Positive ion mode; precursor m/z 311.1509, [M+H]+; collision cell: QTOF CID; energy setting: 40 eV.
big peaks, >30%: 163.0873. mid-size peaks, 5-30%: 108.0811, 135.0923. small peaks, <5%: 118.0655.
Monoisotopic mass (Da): 310.1430. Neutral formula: C17H18N4O2. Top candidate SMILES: O=C1NCc2ccc(NC(=O)c3n[nH]c4c3CCCCC4)cc21.
